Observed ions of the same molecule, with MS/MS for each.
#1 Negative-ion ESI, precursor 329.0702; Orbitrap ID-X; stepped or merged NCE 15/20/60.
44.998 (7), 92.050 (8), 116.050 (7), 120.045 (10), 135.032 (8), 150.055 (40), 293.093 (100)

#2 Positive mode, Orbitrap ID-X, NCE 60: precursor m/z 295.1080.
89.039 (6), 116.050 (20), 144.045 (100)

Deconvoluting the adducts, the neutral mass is 294.1008 from 329.0702 as [M+Cl]-; 294.1007 from 295.1080 as [M+H]+.
Question: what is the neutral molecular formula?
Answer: C17H14N2O3
Question: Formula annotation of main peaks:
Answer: from the [M+H]+ precursor, 144.045 C9H6NO+; 116.050 C8H6N+; 89.039 C7H5+
Question: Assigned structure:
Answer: COC(=O)c1ccccc1NC(=O)c1c[nH]c2ccccc12
Question: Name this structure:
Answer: Cephalandole B
